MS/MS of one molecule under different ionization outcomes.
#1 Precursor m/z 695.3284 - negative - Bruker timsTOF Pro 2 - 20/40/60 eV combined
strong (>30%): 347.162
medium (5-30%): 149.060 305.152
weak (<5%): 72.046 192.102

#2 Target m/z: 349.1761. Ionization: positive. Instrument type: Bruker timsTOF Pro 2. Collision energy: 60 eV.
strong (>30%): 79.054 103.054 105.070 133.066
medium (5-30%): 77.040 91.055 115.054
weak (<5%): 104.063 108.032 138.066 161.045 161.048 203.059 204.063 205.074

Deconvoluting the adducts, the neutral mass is 348.1678 from 695.3284 as [2M-H]-; 348.1688 from 349.1761 as [M+H]+.
Question: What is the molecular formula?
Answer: C18H24N2O5
Question: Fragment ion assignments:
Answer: from the [M+H]+ precursor, 133.066 C9H9O+; 105.070 C8H9+; 103.054 C8H7+; 79.054 C6H7+; 77.040 C6H5+
Question: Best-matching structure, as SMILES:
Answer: CCc1ccccc1C(=O)N1CCOC(CN(CC(=O)O)C(C)=O)C1
